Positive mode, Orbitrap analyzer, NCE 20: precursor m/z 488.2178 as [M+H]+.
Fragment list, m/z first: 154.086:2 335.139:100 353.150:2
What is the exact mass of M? 487.2107. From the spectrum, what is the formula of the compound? C28H29N3O5. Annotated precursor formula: C28H30N3O5+. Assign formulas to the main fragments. 335.139 C20H19N2O3+. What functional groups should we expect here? ester, lactam, ketone, methoxy, benzene ring, pyridine. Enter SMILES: COC(=O)c1[nH]c(C)c(C(O)=C2C(=O)C(=O)N(Cc3cccnc3)C2c2ccc(C(C)C)cc2)c1C.
